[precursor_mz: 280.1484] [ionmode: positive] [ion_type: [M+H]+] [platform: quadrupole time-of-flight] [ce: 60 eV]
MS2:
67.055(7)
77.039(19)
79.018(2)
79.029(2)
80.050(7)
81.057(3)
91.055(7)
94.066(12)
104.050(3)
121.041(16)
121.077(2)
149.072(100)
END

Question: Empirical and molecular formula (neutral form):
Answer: C14H21N3OS
Question: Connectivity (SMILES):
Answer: CC1CN(C(=O)c2[nH]nc3c2CCCC3)CC(C)S1
Question: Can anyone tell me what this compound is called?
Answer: 3-(2,6-dimethylthiomorpholine-4-carbonyl)-4,5,6,7-tetrahydro-2H-indazole
